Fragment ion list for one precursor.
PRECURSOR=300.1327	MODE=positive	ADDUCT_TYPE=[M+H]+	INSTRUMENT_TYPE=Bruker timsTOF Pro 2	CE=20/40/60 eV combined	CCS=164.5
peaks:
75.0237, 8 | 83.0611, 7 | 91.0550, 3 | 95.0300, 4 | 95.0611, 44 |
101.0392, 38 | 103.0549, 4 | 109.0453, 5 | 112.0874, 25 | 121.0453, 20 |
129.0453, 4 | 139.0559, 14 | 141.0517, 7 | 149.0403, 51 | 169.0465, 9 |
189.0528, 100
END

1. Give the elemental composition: C14H16F3N3O
2. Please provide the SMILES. CC(NCc1ccnn1C)c1ccc(F)cc1OC(F)F
